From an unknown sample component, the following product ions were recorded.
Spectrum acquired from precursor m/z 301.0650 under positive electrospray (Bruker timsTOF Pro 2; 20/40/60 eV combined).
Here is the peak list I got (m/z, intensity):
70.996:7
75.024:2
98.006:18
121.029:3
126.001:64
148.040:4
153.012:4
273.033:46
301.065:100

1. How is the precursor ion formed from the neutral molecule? [M+H]+
2. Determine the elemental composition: C15H12N2O3S
3. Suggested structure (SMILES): CCOC(=O)c1ccc(Oc2ncnc3ccsc23)cc1
